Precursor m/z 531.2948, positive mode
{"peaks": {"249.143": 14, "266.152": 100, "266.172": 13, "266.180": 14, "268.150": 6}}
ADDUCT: [2M+H]+
FORMULA: C13H19N3O3
PRECURSOR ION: C26H39N6O6+
RDBE: 6
INSTRUMENT: Bruker timsTOF Pro 2
COLLISION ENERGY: 20 eV
CCS: 220.3
